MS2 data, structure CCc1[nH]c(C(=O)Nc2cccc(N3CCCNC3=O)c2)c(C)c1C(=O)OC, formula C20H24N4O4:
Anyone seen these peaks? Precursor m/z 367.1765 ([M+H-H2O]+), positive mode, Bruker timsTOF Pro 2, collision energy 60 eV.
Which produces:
147.0558 1.00 <C8H7N2O+>
119.0609 0.50 <C7H7N2+>
175.0508 0.29 <C9H7N2O2+>
92.0498 0.17 <C6H6N+>
